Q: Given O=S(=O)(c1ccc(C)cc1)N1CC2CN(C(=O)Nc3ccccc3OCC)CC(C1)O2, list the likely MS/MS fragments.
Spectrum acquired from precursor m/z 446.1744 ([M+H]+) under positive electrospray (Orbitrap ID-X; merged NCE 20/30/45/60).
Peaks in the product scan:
# m/z,RelativeIntensity,label
44.0494,96,C2H6N+
68.0491,158,C4H6N+
84.0803,93,C5H10N+
91.0539,284,C7H7+
97.0519,162,C5H7NO+
99.0675,109,C5H9NO+
109.0645,314,C7H9O+
119.0601,572,C7H7N2+
128.0942,270,C6H12N2O+
155.0160,314,C7H7O2S+
281.0958,89,C13H17N2O3S+
283.1112,1000,C13H19N2O3S+
309.0906,468,C14H17N2O4S+
327.1008,833,
335.1032,181,
446.1729,462,C22H28N3O5S+
